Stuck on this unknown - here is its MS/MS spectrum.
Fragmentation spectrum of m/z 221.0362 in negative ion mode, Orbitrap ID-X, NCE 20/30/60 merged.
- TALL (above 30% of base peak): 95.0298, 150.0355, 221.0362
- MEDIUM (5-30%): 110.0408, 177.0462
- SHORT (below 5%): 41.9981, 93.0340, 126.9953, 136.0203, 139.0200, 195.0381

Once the [M-H]- adduct is accounted for, M = 221.0362 + 1.0073 = 222.0435 Da.
There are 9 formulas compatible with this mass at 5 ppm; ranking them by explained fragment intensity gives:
C10H7FN2O3 -2.7 ppm, 97%
C8H9F3N2S -1.7 ppm, 34%
C5H8ClFN6O +1.2 ppm, 5%
C13H6N2O2 +2.5 ppm, 2%
C11H11O3P -5.0 ppm, 2%
With C10H7FN2O3, the peak at m/z 177.0462 becomes C9H6FN2O-; with C8H9F3N2S it stays unassigned.
Formula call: C10H7FN2O3 | -2.7 ppm | RDBE 8
Observed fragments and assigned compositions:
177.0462 C9H6FN2O-, loss of carbon dioxide (CO2)
95.0298 C6H4F-, loss of C4H2N2O3
Each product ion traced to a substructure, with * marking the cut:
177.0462 *c1nn(-c2ccc(F)cc2)cc1O
95.0298 *c1ccc(F)cc1
The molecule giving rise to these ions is O=C(O)c1nn(-c2ccc(F)cc2)cc1O (C10H7FN2O3).
Similar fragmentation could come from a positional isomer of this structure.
